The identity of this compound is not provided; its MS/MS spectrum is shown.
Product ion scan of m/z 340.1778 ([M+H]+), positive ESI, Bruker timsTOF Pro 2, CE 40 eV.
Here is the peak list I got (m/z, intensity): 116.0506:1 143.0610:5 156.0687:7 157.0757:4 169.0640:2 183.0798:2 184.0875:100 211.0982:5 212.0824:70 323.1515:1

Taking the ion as [M+H]+, the neutral mass is 340.1778 - 1.0073 = 339.1705 Da.
formula_candidates=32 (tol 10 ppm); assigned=C18H21N5O2; error=+2.9 ppm; rdbe=11
Identify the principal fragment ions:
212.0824 C12H10N3O+, loss of C6H12N2O
211.0982 C12H11N4+, loss of C6H11NO2
184.0875 C11H10N3+, loss of C7H12N2O2
157.0757 C10H9N2+, loss of C8H13N3O2
156.0687 C10H8N2+, loss of C8H14N3O2
143.0610 C9H7N2+, loss of C9H15N3O2
Proposed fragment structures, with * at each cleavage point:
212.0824 *C(=O)c1cccc(Nc2ccc(C)nn2)c1
184.0875 *c1cccc(Nc2ccc(C)nn2)c1
The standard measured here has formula C18H21N5O2 and structure c1(C)ccc(Nc2cccc(C(=O)NC3CCC(=O)NC3C)c2)nn1.
